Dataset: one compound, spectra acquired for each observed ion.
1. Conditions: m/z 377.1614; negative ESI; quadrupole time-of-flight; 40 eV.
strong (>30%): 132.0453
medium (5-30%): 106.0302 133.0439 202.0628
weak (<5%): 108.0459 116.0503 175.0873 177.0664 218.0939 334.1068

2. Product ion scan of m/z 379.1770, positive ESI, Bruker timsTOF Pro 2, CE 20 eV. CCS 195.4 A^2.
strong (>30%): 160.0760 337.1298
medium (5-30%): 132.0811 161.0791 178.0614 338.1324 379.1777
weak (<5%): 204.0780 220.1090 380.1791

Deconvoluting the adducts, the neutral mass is 378.1687 from 377.1614 as [M-H]-, 378.1697 from 379.1770 as [M+H]+.
Composition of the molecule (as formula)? C21H22N4O3
Product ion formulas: from the [M+H]+ precursor, 337.1298 C18H17N4O3+, 220.1090 C11H14N3O2+, 178.0614 C8H8N3O2+, 160.0760 C10H10NO+, 132.0811 C9H10N+
Elucidated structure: Cc1cc(C(=O)NCCN2C(=O)Cc3ccccc32)c2c(C(C)C)noc2n1
